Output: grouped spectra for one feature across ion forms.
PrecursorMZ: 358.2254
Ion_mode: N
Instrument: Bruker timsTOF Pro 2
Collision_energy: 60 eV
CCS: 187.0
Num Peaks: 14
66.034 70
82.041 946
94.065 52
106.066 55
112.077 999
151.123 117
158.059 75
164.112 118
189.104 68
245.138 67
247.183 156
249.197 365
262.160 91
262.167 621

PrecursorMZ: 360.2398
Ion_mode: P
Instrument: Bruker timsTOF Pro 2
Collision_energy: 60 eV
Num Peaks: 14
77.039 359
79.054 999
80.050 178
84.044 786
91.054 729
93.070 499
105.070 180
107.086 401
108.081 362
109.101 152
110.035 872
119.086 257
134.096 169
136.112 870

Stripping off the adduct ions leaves 359.2327 from 358.2254 as [M-H]-, 359.2325 from 360.2398 as [M+H]+.
1. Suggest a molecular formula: C19H29N5O2
2. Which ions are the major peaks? from the [M+H]+ precursor, 136.112 C9H14N+, 110.035 C4H4N3O+, 91.054 C7H7+, 84.044 C4H6NO+, 79.054 C6H7+
3. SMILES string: Cc1n[nH]nc1C(=O)N1CCC2(CCCC2NC(=O)CC2CC2C)CC1
